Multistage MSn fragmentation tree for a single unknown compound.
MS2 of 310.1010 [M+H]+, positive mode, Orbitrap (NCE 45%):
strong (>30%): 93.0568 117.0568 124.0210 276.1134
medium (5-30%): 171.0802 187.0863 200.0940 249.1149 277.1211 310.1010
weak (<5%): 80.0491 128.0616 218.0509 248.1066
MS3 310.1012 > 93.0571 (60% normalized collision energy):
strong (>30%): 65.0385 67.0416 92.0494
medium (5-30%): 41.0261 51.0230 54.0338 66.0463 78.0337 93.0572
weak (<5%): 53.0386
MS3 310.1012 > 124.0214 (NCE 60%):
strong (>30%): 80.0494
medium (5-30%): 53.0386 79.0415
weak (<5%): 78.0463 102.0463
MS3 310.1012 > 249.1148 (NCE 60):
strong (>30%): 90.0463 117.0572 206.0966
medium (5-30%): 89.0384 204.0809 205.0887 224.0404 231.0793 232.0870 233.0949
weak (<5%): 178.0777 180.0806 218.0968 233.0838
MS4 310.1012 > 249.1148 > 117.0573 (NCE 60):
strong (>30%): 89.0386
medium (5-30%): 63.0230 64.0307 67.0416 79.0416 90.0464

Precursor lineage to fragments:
C17H16N3OS+ -(C11H9N2OS)-> C6H7N+
C17H16N3OS+ -(C11H10N2O)-> C6H6NS+
Formula: C17H15N3OS
Smiles: COc1cccc(-c2ccc(SCc3ccncc3)nn2)c1
